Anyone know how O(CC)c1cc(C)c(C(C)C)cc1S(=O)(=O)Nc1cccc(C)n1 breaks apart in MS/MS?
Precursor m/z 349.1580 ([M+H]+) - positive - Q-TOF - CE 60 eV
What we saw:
peak 105.0701 100 "C8H9+"
peak 91.0543 70 "C7H7+"
peak 133.0654 47 "C9H9O+"
peak 135.0809 28 "C9H11O+"
peak 80.0496 28 "C5H6N+"
peak 81.0573 25
peak 79.0543 25
peak 115.0547 25 "C9H7+"
peak 77.0387 24 "C6H5+"
peak 108.0686 24 "C6H8N2+"
peak 182.0407 21 "C9H10O2S+"
peak 120.0935 21 "C9H12+"
peak 119.0859 16 "C9H11+"
peak 117.0702 15 "C9H9+"
peak 107.0859 13 "C8H11+"
Ion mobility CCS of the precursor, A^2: 184.2
